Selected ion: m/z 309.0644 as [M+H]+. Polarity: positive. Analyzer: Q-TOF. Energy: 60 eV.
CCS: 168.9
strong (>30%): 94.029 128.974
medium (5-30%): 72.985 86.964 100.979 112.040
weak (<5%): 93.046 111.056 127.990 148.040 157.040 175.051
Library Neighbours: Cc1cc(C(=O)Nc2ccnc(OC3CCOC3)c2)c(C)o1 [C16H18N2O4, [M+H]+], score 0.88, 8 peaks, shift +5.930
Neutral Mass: 308.0564
Formula: C14H13ClN2O4
Fragments: 157.040 C9H5N2O+; 148.040 C8H6NO2+; 128.974 C5H2ClO2+; 112.040 C5H6NO2+; 111.056 C5H7N2O+; 100.979 C4H2ClO+; 94.029 C5H4NO+; 72.985 C3H2Cl+
Smiles: O=C(Nc1ccnc(OC2CCOC2)c1)c1ccoc1Cl
